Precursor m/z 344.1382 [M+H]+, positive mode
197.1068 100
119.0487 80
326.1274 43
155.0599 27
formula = C21H17N3O2
fragments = 326.1274 C21H16N3O+, 197.1068 C13H13N2+, 155.0599 C10H7N2+
neutral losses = H2O (water) to 326.1274
smiles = N#Cc1ccc2[nH]cc(CCCCN3C(=O)c4ccccc4C3=O)c2c1
instrument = Orbitrap ID-X
collision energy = 30% (normalized)
